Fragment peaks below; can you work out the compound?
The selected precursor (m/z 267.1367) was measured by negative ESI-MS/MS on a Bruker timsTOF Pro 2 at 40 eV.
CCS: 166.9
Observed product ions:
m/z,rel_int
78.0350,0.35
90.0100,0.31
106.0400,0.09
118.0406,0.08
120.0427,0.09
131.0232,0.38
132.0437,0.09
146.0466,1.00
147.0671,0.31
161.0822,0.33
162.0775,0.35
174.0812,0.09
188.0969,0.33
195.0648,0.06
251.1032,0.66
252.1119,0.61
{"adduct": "[M-H]-", "formula": "C14H16N6", "smiles": "Cc1nc(NC(C)c2ccncc2)c2cnn(C)c2n1"}
